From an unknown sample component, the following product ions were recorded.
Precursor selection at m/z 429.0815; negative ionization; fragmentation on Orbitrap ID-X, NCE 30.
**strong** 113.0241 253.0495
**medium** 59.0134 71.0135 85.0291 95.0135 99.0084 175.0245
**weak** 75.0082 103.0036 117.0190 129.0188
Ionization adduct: [M-H]-. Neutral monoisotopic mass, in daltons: 430.0900. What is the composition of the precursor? C21H17O10-. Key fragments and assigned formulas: 253.0495 C15H9O4-, 113.0241 C5H5O3-, 95.0135 C5H3O2-, 85.0291 C4H5O2-, 59.0134 C2H3O2-. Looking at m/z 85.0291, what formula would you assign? C4H5O2-. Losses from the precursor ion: C6H8O6 (an anhydro-hexuronic acid) to 253.0495. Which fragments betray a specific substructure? 175.0245 = glucuronate minus water, 113.0241 = hexuronic-acid or hexose ring fragment, 59.0134 = acetate or sugar cross-ring ion. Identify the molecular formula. C21H18O10. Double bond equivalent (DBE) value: 13. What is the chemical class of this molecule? Flavonoid glycosides. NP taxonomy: Shikimates and Phenylpropanoids; Flavonoids. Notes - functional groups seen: carboxylic acid; phenol; alcohol; glycoside; benzene ring. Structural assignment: O=C(O)C1OC(Oc2cc(O)c3c(=O)cc(-c4ccccc4)oc3c2)C(O)C(O)C1O. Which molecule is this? Chrysin 7-glucuronide.
